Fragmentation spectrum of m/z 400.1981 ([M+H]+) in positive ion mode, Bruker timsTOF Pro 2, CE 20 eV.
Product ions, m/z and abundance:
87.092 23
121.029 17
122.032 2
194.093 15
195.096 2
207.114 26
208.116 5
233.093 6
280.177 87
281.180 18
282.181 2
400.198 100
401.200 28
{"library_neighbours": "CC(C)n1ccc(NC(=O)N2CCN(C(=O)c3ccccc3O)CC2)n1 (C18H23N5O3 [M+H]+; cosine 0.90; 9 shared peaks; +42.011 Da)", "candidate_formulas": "C20H25N5O4 (+0.4 ppm), C18H27F2N5OS (+1.0 ppm), C16H32F2N3O2PS (-3.2 ppm), C19H36Cl2FNS (-5.3 ppm); 79 CHNOPSFCl formulas within 10 ppm", "formula": "C20H25N5O4", "precursor_ion": "C20H26N5O4+", "fragments": "280.177 C13H22N5O2+, 233.093 C12H13N2O3+, 207.114 C11H15N2O2+, 194.093 C9H12N3O2+, 121.029 C7H5O2+, 87.092 C4H11N2+", "smiles": "O=C(Nc1cnn(CC2CCCO2)c1)N1CCN(C(=O)c2ccc(O)cc2)CC1"}
